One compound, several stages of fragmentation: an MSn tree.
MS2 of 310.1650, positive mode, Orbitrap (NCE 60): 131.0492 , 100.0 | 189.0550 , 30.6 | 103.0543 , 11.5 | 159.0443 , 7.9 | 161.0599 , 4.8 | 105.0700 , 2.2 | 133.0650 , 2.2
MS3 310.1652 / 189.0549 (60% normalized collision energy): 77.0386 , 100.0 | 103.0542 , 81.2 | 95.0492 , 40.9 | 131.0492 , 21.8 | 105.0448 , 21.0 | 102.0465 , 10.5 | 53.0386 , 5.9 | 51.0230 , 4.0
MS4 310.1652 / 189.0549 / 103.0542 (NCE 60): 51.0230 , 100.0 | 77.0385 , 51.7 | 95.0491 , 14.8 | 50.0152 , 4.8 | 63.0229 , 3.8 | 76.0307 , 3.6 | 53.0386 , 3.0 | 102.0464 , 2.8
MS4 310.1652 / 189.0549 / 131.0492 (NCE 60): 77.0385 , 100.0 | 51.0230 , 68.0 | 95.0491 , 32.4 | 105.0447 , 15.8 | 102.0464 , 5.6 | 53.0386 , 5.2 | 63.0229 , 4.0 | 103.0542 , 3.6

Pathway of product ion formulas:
C16H24NO5+, minus C5H15NO2 gives C11H9O3+, minus C3H2O3 gives C8H7+
C16H24NO5+, minus C5H15NO2 gives C11H9O3+, minus C2H2O2 gives C9H7O+
Question: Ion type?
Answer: [M+NH4]+
Question: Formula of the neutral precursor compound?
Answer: C16H20O5
Question: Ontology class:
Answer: Phenylpropanoids and polyketides / Coumarins and derivatives
Question: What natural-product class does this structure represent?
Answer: Shikimates and Phenylpropanoids / Coumarins / Simple coumarins
Question: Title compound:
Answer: 8-(2-hydroxy-3-methoxy-3-methylbutyl)-7-methoxychromen-2-one
Question: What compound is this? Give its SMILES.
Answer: COc1ccc2ccc(=O)oc2c1CC(O)C(C)(C)OC
